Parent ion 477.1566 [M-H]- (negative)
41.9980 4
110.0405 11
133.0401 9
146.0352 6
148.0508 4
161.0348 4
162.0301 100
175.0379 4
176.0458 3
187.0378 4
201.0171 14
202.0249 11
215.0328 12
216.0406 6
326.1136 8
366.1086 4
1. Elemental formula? C25H23FN4O5
2. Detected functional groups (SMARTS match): amide; methoxy; benzene ring; pyridine; pyrimidine; aryl fluoride
3. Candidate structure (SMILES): COc1ccc(CCn2c(=O)c3ncccc3n(CC(=O)Nc3ccc(F)cc3)c2=O)cc1OC
4. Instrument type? Orbitrap ID-X
5. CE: 60% (normalized)
